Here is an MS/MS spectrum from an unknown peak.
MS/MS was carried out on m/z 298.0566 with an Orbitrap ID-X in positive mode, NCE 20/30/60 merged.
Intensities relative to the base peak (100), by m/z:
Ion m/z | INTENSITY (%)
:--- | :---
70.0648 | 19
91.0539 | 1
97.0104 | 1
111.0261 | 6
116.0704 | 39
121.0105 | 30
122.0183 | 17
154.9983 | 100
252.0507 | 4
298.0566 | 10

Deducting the [M+H]+ adduct from the precursor gives 298.0566 - 1.0073 = 297.0493 Da.
Neutral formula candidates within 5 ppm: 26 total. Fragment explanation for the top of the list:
C13H15NO3S2 0.0 ppm, 100%
C7H14F3NO6S -0.2 ppm, 75%
C9H12FNO9 -1.0 ppm, 75%
C7H16N5O2PS2 +3.4 ppm, 98%
C10H16FNO4S2 -3.9 ppm, 84%
Consensus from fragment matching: C13H15NO3S2 (0.0 ppm error, RDBE 7).
Peak-by-peak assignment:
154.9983 C7H7S2+, loss of C6H9NO3
122.0183 C7H6S+, loss of C6H10NO3S
121.0105 C7H5S+, loss of C6H11NO3S
116.0704 C5H10NO2+, loss of C8H6OS2
70.0648 C4H8N+, loss of C9H8O3S2; pyrrolinium (proline/pyrrolidine immonium)
Substructures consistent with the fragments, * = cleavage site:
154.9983 *C1SCCc2sccc21
116.0704 *N1CCCC1C(=O)O
70.0648 *C1CCCN1*
Structure: O=C(O)C1CCCN1C(=O)C1SCCc2sccc21 (C13H15NO3S2).
